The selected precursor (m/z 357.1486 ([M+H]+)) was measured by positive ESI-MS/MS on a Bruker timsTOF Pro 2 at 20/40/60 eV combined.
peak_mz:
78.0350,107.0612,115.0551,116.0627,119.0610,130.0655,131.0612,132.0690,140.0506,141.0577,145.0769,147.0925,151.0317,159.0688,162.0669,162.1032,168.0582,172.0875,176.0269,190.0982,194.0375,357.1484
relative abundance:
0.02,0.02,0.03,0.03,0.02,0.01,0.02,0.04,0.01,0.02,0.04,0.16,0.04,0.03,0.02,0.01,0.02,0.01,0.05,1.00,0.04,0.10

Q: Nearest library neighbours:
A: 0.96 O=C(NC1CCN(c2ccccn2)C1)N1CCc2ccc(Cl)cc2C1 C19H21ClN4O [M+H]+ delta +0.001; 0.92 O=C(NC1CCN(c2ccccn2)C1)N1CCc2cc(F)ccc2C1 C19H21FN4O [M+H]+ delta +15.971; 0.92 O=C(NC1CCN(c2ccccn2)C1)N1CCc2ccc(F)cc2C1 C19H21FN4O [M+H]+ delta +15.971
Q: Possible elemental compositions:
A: C19H21ClN4O (+2.6 ppm), C12H15F3N10 (-5.6 ppm), C22H19F3O (+7.1 ppm), C13H28N2O5S2 (-7.4 ppm); 78 CHNOPSFCl formulas within 10 ppm
Q: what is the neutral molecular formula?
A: C19H21ClN4O
Q: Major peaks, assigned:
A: 190.0982 C10H12N3O+, 176.0269 C10H7ClN+, 147.0925 C9H11N2+
Q: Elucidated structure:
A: O=C(NC1CCN(c2ccccn2)C1)N1CCc2c(Cl)cccc2C1
